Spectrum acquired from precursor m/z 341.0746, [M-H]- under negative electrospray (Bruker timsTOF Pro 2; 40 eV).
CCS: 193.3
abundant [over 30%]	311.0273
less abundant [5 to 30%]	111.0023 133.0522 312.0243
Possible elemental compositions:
C13H18N4O3S2 (-0.5 ppm), C12H20ClFN2O4S (+0.7 ppm), C18H15FN2O2S (-5.7 ppm), C11H15FN8S2 (-7.7 ppm), C7H18ClF3N6O2S (-9.9 ppm); 105 CHNOPSFCl formulas within 10 ppm
State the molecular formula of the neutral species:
C13H18N4O3S2
Fragment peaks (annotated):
311.0273 C11H11N4O3S2-; 111.0023 C4H3N2S-
Molecular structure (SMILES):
Cc1nc(S(=O)(=O)Nc2ccc(N=S(C)(C)=O)cc2)cn1C
